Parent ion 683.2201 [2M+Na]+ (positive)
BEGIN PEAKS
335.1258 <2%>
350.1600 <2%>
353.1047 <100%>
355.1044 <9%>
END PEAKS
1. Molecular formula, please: C16H18N4O2S
2. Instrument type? Bruker timsTOF Pro 2
3. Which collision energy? 20 eV
4. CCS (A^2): 257.0
